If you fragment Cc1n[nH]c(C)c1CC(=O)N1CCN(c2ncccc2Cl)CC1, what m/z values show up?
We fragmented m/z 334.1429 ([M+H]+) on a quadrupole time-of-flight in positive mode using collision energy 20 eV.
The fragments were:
109.077=0.24
155.037=0.12
196.064=0.03
198.080=0.82
334.144=1.00
CCS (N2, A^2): 185.9
